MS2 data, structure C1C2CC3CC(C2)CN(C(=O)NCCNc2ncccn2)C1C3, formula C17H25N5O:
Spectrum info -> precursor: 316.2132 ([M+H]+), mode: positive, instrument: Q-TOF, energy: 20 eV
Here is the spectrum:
strong (over 30%) at m/z 316.2138 [C17H26N5O+] 165.0781 [C7H9N4O+] 152.1443 [C10H18N+].
medium (5 to 30%) at m/z 178.1235 [C11H16NO+].
weak (up to 5%) at m/z 221.1654 [C13H21N2O+] 135.1176 [C10H15+].
